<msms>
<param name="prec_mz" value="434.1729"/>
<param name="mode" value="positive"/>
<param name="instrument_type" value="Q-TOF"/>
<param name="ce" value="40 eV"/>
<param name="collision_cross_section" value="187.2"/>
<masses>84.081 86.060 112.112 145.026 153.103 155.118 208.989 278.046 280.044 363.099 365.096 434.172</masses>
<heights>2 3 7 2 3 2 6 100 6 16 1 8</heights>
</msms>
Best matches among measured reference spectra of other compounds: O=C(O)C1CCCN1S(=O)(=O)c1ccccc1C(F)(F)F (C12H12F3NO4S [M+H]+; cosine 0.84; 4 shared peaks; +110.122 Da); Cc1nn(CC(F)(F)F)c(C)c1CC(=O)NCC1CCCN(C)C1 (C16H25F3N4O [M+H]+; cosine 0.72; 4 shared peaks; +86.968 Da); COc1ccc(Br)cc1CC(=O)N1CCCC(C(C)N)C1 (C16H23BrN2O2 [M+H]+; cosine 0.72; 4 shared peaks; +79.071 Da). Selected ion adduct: [M+H]+. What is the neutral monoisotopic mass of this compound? 433.1647. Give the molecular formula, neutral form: C19H26F3N3O3S. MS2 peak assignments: 363.099 C15H18F3N2O3S+; 278.046 C11H11F3NO2S+; 112.112 C7H14N+. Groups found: amide, tertiary amine, sulfonamide, benzene ring, pyrrolidine, trifluoromethyl. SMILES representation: CC(CN1CCCC1)NC(=O)C1CCCN1S(=O)(=O)c1ccccc1C(F)(F)F. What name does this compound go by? N-[(2S)-1-(pyrrolidin-1-yl)propan-2-yl]-1-[2-(trifluoromethyl)benzenesulfonyl]pyrrolidine-2-carboxamide.
